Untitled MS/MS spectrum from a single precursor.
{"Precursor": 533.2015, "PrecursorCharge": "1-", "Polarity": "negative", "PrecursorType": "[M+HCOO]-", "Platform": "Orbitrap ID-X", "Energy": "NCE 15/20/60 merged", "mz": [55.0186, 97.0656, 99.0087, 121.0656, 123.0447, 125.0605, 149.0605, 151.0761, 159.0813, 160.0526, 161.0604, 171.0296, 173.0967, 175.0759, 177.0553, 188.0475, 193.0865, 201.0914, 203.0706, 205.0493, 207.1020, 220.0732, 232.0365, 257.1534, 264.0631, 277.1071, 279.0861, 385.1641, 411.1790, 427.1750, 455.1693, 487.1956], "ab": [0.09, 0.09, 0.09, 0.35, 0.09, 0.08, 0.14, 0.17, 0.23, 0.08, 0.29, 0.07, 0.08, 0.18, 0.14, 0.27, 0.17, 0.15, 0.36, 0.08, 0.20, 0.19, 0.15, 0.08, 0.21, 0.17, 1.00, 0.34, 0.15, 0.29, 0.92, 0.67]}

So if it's [M+HCOO]-, the molecule itself is 533.2015 - 44.9982 = 488.2033 Da.
Candidate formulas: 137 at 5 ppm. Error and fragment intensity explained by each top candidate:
C23H24N10O3 0.0 ppm, 100%
C27H33FO5S 0.0 ppm, 100%
C19H29FN6O8 +0.4 ppm, 100%
C26H32O9 -2.7 ppm, 100%
Fragment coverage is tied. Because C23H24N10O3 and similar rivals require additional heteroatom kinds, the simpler C26H32O9 is chosen (-2.7 ppm; RDBE 11).
Top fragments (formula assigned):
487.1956 C26H31O9-, loss of formic acid from the adduct (CH2O2)
455.1693 C25H27O8-, loss of C2H6O3
427.1750 C24H27O7-, loss of C3H6O4
385.1641 C22H25O6-, loss of C5H8O5
279.0861 C14H15O6-, loss of C13H18O5
203.0706 C12H11O3-, loss of C15H22O8
121.0656 C8H9O-, loss of C19H24O10
Record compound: Terretonin [C26H32O9] C=C1CC2(O)C3(C)CCC(=O)C(C)(C)C3=C(O)C(=O)C2(C)C2C(=O)OC(C)(C(=O)OC)C(=O)C12C
